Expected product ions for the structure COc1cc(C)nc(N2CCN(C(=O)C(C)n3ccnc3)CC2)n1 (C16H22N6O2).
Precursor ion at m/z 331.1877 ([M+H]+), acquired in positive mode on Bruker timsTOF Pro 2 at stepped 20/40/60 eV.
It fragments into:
123.0561 64 = C6H7N2O+, 140.0827 107 = C6H10N3O+, 152.0827 61 = C7H10N3O+, 164.0806 55 = C8H10N3O+, 166.0985 263 = C8H12N3O+, 192.1143 249 = C10H14N3O+, 206.1167 45, 207.1250 247 = C10H15N4O+, 209.1411 37 = C10H17N4O+, 235.1567 130 = C12H19N4O+, 263.1512 177 = C13H19N4O2+, 331.1884 999 = C16H23N6O2+
